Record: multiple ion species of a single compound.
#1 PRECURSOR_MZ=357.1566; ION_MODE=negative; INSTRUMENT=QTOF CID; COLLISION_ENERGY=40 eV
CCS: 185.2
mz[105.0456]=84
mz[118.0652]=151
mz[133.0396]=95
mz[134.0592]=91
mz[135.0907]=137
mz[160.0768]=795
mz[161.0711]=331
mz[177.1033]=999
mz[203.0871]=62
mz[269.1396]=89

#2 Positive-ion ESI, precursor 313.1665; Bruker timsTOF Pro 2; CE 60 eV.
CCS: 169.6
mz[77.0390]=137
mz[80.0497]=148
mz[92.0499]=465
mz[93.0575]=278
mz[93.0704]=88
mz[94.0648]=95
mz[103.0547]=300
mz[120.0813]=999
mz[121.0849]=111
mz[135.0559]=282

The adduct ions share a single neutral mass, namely 312.1584 from 357.1566 as [M+HCOO]-; 312.1592 from 313.1665 as [M+H]+.
Which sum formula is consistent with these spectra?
C17H20N4O2
Fragment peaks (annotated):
from the [M+H]+ precursor, 135.0559 C7H7N2O+; 120.0813 C8H10N+; 103.0547 C8H7+; 93.0575 C6H7N+; 92.0499 C6H6N+
Suggested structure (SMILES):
CC(=O)Nc1cccc(C(C)NC(=O)NCc2cccnc2)c1
